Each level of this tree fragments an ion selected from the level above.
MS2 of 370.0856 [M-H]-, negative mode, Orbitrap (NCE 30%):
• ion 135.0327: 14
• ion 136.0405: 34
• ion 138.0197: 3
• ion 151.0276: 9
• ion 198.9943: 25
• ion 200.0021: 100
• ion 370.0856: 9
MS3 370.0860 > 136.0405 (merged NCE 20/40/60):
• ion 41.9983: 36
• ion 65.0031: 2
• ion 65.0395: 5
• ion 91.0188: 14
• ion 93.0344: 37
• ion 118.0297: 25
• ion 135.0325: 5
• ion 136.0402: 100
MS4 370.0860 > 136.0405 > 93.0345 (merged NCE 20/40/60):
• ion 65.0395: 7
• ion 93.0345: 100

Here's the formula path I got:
C18H16N3O4S- -(C11H10N2O2S)-> C7H6NO2- -(CHNO)-> C6H5O-
formula: C18H17N3O4S
name: CD73-IN-1
smiles: c1cc(S(=O)(=O)Nc2ccc3cc(C4CC4)[nH]c3c2)cc(C(N)=O)c1O
